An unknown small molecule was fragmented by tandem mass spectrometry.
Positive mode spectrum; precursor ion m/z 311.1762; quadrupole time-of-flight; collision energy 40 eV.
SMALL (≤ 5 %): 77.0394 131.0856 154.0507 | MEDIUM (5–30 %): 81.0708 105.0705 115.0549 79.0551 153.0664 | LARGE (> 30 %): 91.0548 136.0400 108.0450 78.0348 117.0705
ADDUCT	[M+H]+
FORMULA	C19H22N2O2
SMILES	COc1cccnc1C(=O)NC(C)C1(c2ccccc2)CCC1
